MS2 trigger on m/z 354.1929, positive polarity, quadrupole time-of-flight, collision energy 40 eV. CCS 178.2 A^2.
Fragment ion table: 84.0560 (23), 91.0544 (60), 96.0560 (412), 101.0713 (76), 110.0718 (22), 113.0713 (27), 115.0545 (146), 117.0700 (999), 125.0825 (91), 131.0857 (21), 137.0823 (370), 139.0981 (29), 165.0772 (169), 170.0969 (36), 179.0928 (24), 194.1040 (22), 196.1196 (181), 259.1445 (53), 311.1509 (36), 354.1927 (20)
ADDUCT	[M+H]+
FORMULA	C19H23N5O2
SMILES	CNC(=O)C1Cn2c(C)nnc2CN1C(=O)CCC=Cc1ccccc1
